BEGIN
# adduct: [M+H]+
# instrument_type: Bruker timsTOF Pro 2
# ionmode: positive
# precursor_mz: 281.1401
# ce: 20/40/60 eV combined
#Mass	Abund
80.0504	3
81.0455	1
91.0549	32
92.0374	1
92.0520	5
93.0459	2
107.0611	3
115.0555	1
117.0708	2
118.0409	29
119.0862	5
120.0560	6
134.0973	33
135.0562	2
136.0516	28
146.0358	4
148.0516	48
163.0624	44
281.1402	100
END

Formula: C16H16N4O
Groups: amide, benzene ring, pyridine, pyrazole
Smiles: CCC(NC(=O)c1cnc2[nH]ncc2c1)c1ccccc1
Name: N-[(1S)-1-phenylpropyl]-1H-pyrazolo[3,4-b]pyridine-5-carboxamide
